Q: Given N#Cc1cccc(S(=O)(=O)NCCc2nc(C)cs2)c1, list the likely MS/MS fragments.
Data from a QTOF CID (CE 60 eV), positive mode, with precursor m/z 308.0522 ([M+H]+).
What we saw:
130.0403:16, 126.0373:26, 120.0456:2, 113.0298:37, 112.0218:8, 102.0341:100, 76.0183:2, 75.0238:7, 74.0156:4, 73.0108:7, 72.0040:2, 70.9951:2
